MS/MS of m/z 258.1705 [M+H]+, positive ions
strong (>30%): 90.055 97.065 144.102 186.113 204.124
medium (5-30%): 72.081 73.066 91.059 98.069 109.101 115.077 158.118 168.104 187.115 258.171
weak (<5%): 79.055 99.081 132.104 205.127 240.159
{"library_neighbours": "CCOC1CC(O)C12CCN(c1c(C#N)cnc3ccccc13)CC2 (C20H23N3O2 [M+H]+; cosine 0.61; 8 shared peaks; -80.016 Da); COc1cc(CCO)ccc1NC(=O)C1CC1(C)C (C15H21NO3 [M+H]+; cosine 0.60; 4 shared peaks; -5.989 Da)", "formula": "C13H23NO4", "fragments": "186.113 C9H16NO3+, 97.065 C6H9O+, 90.055 C3H8NO2+", "groups": "carboxylic acid, amide", "smiles": "CCC(C)(CC(=O)O)NC(=O)C(C)OCC1CC1", "instrument": "Bruker timsTOF Pro 2", "collision_energy": "20/40/60 eV combined", "ccs": "157.5"}
